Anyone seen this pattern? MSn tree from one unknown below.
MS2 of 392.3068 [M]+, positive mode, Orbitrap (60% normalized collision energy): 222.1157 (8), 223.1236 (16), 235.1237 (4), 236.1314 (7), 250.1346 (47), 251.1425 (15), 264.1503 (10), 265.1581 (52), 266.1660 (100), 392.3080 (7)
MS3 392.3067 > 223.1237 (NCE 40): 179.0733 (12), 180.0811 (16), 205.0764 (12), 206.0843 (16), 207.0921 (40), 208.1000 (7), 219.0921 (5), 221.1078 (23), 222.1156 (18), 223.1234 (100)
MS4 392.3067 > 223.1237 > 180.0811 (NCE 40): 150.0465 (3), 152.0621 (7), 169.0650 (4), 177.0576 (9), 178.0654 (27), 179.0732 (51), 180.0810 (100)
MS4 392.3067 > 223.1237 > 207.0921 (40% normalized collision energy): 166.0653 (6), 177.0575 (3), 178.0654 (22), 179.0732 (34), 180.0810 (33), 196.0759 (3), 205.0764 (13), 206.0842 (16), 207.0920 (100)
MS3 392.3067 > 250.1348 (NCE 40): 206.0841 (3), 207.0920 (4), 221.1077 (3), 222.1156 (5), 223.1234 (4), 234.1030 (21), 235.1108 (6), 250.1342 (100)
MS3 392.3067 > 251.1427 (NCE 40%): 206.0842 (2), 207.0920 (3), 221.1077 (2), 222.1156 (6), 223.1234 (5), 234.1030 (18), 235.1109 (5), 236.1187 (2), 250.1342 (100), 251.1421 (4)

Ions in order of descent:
C26H38N3+ -(C11H23N)-> C15H15N2+ -(C2H5N)-> C13H10N+
C26H38N3+ -(C11H23N)-> C15H15N2+ -(CH4)-> C14H11N2+
C26H38N3+ -(C10H22)-> C16H16N3+
C26H38N3+ -(C10H21)-> C16H17N3+
Formula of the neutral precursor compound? C26H38N3+
Which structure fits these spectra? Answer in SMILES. CCCCCCCCC[n+]1c2cc(N(C)C)ccc2cc2ccc(N(C)C)cc21
Identified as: 3,6-Bis(dimethylamino)-10-nonylacridinium
